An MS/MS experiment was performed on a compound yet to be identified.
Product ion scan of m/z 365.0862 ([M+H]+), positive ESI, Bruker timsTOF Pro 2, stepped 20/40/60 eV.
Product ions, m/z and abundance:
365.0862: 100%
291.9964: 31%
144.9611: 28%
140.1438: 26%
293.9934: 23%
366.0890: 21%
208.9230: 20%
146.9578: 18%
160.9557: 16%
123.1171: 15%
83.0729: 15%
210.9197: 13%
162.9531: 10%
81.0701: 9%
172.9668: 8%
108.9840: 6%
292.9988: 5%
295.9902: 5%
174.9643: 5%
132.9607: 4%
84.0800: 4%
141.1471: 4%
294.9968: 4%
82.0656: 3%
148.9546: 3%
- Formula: C15H22Cl2N2O2S
- SMILES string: CC1(C)CC(NS(=O)(=O)c2ccc(Cl)cc2Cl)CC(C)(C)N1
